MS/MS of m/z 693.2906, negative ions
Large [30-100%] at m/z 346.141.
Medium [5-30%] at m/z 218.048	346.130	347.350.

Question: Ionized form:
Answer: [2M-H]-
Question: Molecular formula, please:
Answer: C17H21N3O5
Question: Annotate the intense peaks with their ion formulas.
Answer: 346.141 C17H20N3O5-
Question: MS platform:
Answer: Bruker timsTOF Pro 2
Question: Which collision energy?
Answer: 40 eV
Question: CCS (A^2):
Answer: 250.0
